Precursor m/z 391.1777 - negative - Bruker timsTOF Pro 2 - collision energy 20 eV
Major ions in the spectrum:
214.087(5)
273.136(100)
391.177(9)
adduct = [M+CH3COO]-
formula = C17H21FN4O2
smiles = CN(C)C(=O)CC1(O)CCCN(c2ncnc3cccc(F)c23)C1
